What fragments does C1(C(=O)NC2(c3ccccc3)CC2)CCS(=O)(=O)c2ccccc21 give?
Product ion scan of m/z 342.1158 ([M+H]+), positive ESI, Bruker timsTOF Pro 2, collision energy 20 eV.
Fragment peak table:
116.0622	2	C9H8+
117.0700	4	C9H9+
134.0967	39	C9H12N+
135.0266	2	C8H7S+
151.0217	2	C8H7OS+
181.0324	100	C9H9O2S+
209.0272	13	C10H9O3S+
342.1164	3	C19H20NO3S+
Ion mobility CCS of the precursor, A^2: 175.6
